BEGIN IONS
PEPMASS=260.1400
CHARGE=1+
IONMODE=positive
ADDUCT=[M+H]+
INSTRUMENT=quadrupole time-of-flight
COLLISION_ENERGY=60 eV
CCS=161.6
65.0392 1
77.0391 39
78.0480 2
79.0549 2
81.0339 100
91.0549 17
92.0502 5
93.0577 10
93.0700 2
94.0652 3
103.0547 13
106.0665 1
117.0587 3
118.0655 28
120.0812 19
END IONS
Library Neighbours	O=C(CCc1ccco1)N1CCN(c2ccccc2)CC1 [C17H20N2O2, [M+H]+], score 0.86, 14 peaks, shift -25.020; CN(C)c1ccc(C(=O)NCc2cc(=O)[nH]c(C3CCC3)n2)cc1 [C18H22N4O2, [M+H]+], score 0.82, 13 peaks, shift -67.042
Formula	C14H17N3O2
Fragments	118.0655 C8H8N+, 81.0339 C5H5O+, 77.0391 C6H5+
Diagnostic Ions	77.0391 = phenyl
Smiles	O=C(NCCNc1ccccc1)NCc1ccco1
Name	3-[(furan-2-yl)methyl]-1-[2-(phenylamino)ethyl]urea
